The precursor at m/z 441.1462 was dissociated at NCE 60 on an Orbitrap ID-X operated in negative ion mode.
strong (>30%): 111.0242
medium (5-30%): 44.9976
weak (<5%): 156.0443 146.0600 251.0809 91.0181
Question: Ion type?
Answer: [M+HCOO]-
Question: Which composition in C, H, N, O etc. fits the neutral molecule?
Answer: C22H21FN2O4
Question: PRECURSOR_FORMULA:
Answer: C23H22FN2O6-
Question: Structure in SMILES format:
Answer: COC(=O)C1CC(Oc2ccccc2F)CN1C(=O)Cc1c[nH]c2ccccc12
